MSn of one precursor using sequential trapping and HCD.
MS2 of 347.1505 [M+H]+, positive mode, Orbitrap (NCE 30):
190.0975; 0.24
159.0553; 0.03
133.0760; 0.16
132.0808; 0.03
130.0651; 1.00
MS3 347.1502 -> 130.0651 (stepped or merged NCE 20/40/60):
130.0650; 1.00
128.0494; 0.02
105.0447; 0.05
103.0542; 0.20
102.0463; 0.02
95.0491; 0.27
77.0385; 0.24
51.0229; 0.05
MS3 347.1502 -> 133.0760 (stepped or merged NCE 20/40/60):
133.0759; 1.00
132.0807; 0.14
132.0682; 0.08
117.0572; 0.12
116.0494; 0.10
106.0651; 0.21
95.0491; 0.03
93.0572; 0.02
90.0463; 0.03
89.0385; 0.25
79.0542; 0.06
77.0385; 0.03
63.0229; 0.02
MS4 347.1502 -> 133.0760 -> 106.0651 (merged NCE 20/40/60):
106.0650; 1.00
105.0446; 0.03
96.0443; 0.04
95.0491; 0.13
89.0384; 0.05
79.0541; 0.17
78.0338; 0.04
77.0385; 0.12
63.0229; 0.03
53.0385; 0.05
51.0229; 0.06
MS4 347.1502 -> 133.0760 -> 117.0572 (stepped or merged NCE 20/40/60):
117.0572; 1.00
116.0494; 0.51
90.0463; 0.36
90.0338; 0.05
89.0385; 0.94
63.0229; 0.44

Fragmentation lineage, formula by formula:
C20H19N4O2+ -(C11H11N3O2)-> C9H8N+
C20H19N4O2+ -(C12H10N2O2)-> C8H9N2+ -(CHN)-> C7H8N+
C20H19N4O2+ -(C12H10N2O2)-> C8H9N2+ -(H2N)-> C8H7N+
{"formula": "C20H18N4O2", "smiles": "CNC(=O)c1cc2cc(NC(=O)Cc3c[nH]c4ccccc34)ccc2[nH]1"}
